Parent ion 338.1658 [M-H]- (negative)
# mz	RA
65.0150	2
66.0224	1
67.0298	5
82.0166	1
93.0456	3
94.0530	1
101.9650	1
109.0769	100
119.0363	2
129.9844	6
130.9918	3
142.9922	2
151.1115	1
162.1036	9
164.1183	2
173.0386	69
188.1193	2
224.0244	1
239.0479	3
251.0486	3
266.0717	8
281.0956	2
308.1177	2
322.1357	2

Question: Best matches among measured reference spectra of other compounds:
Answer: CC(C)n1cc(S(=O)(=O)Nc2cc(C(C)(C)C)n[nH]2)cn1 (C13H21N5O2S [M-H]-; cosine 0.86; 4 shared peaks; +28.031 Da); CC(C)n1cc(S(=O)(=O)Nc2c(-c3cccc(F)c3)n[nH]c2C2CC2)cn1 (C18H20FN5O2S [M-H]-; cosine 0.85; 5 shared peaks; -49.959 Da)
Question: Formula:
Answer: C15H25N5O2S
Question: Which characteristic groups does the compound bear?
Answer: sulfonamide, pyrazole
Question: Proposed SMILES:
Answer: CC(C)n1cc(S(=O)(=O)Nc2cc(CC(C)(C)C)nn2C)cn1
Question: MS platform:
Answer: Bruker timsTOF Pro 2
Question: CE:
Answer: 60 eV
Question: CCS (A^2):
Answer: 185.4
